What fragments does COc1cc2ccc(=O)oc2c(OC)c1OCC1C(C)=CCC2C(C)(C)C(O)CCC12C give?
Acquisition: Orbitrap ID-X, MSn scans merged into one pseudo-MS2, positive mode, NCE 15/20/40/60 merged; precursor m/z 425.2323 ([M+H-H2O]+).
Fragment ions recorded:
223.0605	100
209.0448	20
208.0369	7
207.0290	7
203.1798	26
190.0262	21
179.0341	4
175.1485	5
162.0312	18
147.1169	5
134.0363	8
133.1012	12
119.0855	7
109.1011	7
107.0491	10
105.0698	7
95.0855	11
91.0542	5
78.0464	12
67.0541	5
